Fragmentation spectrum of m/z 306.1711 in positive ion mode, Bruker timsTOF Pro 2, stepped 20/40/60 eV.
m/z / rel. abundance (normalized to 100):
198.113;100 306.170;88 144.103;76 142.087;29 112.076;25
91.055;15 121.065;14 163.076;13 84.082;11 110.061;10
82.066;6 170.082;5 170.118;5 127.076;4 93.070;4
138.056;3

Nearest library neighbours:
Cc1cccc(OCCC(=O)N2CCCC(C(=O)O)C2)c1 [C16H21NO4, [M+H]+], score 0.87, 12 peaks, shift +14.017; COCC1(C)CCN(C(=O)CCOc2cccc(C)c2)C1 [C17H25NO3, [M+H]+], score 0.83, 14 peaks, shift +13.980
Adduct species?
[M+H]+
Enter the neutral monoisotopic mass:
305.1627
Molecular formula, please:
C17H23NO4
Annotate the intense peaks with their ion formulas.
198.113 C10H16NO3+, 163.076 C10H11O2+, 144.103 C7H14NO2+, 142.087 C7H12NO2+, 121.065 C8H9O+, 112.076 C6H10NO+, 91.055 C7H7+, 84.082 C5H10N+
Identify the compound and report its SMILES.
Cc1ccc(OCCC(=O)N2CCC(C(=O)OC)CC2)cc1
